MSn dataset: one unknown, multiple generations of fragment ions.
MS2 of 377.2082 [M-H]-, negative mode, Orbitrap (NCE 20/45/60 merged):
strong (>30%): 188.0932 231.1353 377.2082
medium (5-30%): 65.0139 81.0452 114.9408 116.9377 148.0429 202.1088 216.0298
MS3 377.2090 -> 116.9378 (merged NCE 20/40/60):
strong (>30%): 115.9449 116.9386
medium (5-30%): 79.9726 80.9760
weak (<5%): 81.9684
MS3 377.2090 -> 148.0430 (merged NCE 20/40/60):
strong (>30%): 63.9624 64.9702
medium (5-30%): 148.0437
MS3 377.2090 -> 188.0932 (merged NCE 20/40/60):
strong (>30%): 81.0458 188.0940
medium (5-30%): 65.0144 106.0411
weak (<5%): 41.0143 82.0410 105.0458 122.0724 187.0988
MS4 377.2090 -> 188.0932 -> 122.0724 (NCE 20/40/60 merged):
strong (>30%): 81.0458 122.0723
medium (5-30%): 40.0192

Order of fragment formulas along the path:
C21H25N6O- -(C12H15NO)-> C9H10N5- -(C3H2N2)-> C6H8N3-
Give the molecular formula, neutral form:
C21H26N6O
Structure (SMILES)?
n1(-c2cc(NCCNC(=O)CCCc3ccccc3)nc(C)n2)ccnc1C
